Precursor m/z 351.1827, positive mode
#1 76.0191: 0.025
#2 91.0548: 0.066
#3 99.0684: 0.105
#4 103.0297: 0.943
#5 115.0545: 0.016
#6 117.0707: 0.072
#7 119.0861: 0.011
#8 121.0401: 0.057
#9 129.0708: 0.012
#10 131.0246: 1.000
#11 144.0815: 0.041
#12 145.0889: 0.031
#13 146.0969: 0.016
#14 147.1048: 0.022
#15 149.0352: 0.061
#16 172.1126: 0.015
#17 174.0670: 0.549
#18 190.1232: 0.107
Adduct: [M+H]+
Neutral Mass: 350.1743
Formula: C20H22N4O2
Fragments: 190.1232 C12H16NO+, 174.0670 C9H8N3O+, 131.0246 C7H3N2O+, 117.0707 C9H9+, 103.0297 C6H3N2+
Diagnostic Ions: 91.0548 = benzyl/tropylium
Smiles: c1ccc(C2C(CN(C)C(=O)c3ccc(C#N)cn3)OCCN2C)cc1
Name: 5-cyano-N-methyl-N-{[(2S,3S)-4-methyl-3-phenylmorpholin-2-yl]methyl}pyridine-2-carboxamide
Instrument: Bruker timsTOF Pro 2
Collision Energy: 40 eV
Ccs: 189.7
